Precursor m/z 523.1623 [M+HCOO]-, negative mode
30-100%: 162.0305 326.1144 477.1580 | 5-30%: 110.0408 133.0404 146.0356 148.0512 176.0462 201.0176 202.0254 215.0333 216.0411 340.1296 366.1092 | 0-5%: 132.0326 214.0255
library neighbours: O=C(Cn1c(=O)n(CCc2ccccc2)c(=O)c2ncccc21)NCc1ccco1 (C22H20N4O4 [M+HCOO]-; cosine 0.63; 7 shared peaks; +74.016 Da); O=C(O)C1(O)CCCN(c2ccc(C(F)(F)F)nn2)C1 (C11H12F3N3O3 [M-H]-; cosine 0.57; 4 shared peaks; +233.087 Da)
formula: C25H23FN4O5
fragments: 477.1580 C25H22FN4O5-, 326.1144 C17H16N3O4-, 162.0305 C7H4N3O2-
groups: amide; methoxy; benzene ring; pyridine; pyrimidine; aryl fluoride
smiles: COc1ccc(CCn2c(=O)c3ncccc3n(CC(=O)Nc3ccc(F)cc3)c2=O)cc1OC
instrument: Orbitrap ID-X, MSn scans merged into one pseudo-MS2
collision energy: merged NCE 15/20/40/60
